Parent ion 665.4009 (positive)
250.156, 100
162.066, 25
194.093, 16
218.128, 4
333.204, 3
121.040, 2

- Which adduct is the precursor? [2M+H]+
- Neutral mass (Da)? 332.1961
- Chemical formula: C16H24N6O2
- Structure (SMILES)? COC1CC(c2nncn2C)N(c2cncc(OCC(C)C)n2)C1
- Instrument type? Bruker timsTOF Pro 2
- Which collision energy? 60 eV
- CCS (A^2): 250.8
